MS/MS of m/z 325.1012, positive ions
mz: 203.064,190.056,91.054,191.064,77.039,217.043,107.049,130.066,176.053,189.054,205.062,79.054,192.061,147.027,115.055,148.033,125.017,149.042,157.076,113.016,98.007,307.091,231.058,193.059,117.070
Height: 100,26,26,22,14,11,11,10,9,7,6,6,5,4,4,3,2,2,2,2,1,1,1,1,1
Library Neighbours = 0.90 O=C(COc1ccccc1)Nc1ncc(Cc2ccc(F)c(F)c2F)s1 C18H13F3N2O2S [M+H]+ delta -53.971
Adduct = [M+H]+
Formula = C18H16N2O2S
Diagnostic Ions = 91.054 = benzyl/tropylium, 77.039 = phenyl
Groups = amide, benzene ring, thiazole
Smiles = c1ccccc1OCC(=O)Nc1ncc(Cc2ccccc2)s1
Instrument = Bruker timsTOF Pro 2
Collision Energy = 40 eV
Ccs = 181.1
